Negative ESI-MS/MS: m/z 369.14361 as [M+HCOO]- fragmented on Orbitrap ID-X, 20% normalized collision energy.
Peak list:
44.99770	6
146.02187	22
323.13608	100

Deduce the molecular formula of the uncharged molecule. C17H19F3N2O. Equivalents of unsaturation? 8. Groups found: urea; benzene ring; aryl fluoride. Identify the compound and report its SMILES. O=C(Nc1ccc(F)c(F)c1F)NC12CC3CC(CC(C3)C1)C2.
